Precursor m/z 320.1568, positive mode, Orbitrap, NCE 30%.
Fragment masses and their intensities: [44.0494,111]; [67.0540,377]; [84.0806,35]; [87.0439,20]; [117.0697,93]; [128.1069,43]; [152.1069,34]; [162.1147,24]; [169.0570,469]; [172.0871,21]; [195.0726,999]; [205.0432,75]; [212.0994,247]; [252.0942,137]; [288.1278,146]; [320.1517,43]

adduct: [M+H]+
formula: C17H19F2N3O
smiles: CC(NC(=O)CC1C=CCC1)c1nc2ccccc2n1C(F)F
